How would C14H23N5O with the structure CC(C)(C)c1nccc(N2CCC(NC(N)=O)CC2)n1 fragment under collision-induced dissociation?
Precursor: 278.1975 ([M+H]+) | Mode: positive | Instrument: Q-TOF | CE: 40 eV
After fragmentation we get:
strong (>30%): 261.1716
medium (5-30%): 164.1188 218.1664 231.1254 235.1929 245.1406 246.1482 278.1983
weak (<5%): 124.0514 150.0666 190.1351 220.1685
